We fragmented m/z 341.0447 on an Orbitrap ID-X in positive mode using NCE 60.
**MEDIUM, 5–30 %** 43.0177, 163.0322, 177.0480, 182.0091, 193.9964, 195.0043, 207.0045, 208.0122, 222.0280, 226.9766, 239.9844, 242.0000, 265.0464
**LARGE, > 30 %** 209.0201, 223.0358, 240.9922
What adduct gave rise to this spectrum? [M+H]+. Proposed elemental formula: C14H16N2O2S3. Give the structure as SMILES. CC(=O)CSc1nc(SCC(C)=O)c2c(C)c(C)sc2n1.
